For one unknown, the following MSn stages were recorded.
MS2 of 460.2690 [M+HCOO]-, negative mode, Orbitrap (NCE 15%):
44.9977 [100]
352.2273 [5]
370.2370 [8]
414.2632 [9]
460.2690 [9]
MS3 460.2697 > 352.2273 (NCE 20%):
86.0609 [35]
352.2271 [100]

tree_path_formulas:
C26H38NO6- -(C3H8O4)-> C23H30NO2-
Proposed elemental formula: C25H37NO4. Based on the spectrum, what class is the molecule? Fatty Acyls / Eicosanoids. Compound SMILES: CCNC(=O)CCCC=CCC1C(O)CC(O)C1C=CC(O)CCc1ccccc1. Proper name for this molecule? Bimatoprost.
